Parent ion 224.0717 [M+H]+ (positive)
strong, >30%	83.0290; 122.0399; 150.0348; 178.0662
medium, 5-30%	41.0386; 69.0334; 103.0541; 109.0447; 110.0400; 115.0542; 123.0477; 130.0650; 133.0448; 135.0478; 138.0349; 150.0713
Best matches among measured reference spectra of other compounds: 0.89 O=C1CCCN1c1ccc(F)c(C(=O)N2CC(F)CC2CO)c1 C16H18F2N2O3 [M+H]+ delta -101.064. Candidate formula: C11H10FNO3. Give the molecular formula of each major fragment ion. 178.0662 C10H9FNO+; 150.0348 C8H5FNO+; 135.0478 C8H6FN+; 130.0650 C9H8N+; 122.0399 C7H5FN+. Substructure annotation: carboxylic acid; lactam; benzene ring; aryl fluoride. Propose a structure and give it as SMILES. O=C(O)c1cc(N2CCCC2=O)ccc1F. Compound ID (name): 2-fluoro-5-(2-oxopyrrolidin-1-yl)benzoic acid. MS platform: Orbitrap ID-X. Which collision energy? NCE 60%.
